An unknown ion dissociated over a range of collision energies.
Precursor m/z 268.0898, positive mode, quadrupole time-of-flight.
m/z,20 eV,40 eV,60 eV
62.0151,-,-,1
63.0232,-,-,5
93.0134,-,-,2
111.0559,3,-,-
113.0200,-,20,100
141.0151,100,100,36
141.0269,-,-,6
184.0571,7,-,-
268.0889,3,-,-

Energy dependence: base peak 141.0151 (C7H3F2O+) at low CE -> 113.0200 (C6H3F2+) at high CE.
Which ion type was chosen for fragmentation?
[M+H]+
List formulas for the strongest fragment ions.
141.0151 C7H3F2O+; 113.0200 C6H3F2+
Neutral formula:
C12H11F2N3O2
SMILES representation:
Fc1ccc(C(=O)NC(C)c2nc(C)no2)c(F)c1
